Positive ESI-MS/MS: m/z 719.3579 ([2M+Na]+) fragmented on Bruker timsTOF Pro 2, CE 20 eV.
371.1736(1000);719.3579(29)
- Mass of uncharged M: 348.1838
- What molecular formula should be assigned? C22H24N2O2
